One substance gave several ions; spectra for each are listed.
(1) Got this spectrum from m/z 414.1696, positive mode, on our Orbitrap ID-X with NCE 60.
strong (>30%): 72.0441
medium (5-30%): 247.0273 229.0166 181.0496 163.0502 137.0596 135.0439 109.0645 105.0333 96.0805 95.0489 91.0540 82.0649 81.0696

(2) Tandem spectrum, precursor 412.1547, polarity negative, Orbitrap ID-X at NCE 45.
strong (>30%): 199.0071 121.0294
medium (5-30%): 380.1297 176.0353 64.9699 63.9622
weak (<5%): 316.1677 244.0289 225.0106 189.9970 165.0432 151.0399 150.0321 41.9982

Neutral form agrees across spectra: 413.1623 from 414.1696 as [M+H]+, 413.1620 from 412.1547 as [M-H]-.
FORMULA	C18H27N3O6S
FRAGMENTS	from the [M-H]- precursor, 380.1297 C17H22N3O5S-, 199.0071 C8H7O4S-, 121.0294 C7H5O2-, 64.9699 HO2S-, 63.9622 O2S-
SMILES	COC(=O)c1ccc(OC)c(S(=O)(=O)NCC2CCN(C(=O)N(C)C)CC2)c1
